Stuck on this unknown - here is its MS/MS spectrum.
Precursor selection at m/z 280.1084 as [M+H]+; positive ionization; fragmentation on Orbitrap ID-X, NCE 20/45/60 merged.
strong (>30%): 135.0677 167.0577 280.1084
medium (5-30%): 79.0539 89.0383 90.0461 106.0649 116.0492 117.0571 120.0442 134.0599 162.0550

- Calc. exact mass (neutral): 279.1008
- Peak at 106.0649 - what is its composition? C7H8N+
- Seeing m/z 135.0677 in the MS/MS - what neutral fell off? C8H5N2O
- What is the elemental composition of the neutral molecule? C16H13N3O2
- Proposed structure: c1cccc(-c2noc(-c3cc(C4CC4)[nH]c(=O)c3)n2)c1
